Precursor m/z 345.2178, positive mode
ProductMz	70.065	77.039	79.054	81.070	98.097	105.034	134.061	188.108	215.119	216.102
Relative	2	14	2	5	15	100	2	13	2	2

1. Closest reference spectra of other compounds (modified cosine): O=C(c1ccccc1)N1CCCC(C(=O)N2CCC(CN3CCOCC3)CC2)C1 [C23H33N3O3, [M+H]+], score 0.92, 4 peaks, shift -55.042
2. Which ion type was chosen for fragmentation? [M+H]+
3. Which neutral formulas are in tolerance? C20H28N2O3 (+1.5 ppm), C10H26F2N8O3 (+2.7 ppm), C16H24N8O (+9.3 ppm); 27 CHNOPSFCl formulas within 10 ppm
4. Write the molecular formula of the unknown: C20H28N2O3
5. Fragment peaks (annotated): 188.108 C12H14NO+; 105.034 C7H5O+; 98.097 C6H12N+; 81.070 C6H9+; 77.039 C6H5+
6. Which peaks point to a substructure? 105.034 = benzoyl, 77.039 = phenyl
7. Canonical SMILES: C1CC(OC)(C(C)NC(=O)C2CCN(C(=O)c3ccccc3)CC2)C1
8. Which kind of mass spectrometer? Bruker timsTOF Pro 2
9. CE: 40 eV
10. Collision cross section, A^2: 189.1
